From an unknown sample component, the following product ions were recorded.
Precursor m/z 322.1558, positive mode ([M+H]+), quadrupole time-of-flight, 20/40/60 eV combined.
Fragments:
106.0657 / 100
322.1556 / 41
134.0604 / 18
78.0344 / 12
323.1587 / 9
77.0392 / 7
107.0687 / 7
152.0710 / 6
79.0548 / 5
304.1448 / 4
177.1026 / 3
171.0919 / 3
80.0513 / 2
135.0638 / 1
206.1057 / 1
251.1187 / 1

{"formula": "C19H19N3O2", "smiles": "CCc1cccnc1C(=O)N1CCOC(c2cccc(C#N)c2)C1"}
